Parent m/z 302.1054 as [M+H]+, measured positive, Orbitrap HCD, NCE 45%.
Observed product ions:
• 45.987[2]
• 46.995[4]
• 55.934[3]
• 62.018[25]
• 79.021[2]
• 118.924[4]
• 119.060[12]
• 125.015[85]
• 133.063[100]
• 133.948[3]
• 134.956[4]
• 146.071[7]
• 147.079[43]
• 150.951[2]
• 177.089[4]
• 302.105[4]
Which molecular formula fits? C16H16ClN3O
Structure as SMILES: OCCNc1nc2ccccc2n1Cc1cccc(Cl)c1
